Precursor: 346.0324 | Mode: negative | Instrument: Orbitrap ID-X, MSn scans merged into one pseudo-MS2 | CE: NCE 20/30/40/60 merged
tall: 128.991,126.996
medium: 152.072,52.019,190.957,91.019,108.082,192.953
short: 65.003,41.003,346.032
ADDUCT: [M-H]-
FORMULA: C14H15ClFNO4S
PRECURSOR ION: C14H14ClFNO4S-
SMILES: O=C(O)C1C2CCCC2CN1S(=O)(=O)c1cccc(Cl)c1F
